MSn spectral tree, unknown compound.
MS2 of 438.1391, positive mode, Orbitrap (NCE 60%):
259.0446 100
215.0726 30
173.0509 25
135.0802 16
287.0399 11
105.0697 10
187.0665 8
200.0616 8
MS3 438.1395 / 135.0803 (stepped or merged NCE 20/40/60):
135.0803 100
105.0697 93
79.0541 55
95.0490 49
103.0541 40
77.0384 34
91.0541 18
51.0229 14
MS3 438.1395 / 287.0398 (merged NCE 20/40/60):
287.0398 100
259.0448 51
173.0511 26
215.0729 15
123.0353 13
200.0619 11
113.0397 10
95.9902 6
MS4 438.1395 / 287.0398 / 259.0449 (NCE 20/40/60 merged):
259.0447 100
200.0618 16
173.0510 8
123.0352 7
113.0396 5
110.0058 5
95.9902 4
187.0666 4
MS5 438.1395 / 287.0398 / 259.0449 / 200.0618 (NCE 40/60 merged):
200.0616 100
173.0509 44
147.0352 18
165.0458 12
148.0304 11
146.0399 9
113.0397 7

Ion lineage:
C22H21FN5O2S+, minus C13H10FN5OS gives C9H11O+
C22H21FN5O2S+, minus C9H13NO gives C13H8FN4OS+, minus CO gives C12H8FN4S+, minus CHNS gives C11H7FN3+
ADDUCT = [M+H]+
FORMULA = C22H20FN5O2S
SMILES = COc1ccccc1CCNC(=O)CSc1nnc2ccc(-c3ccc(F)cc3)nn12
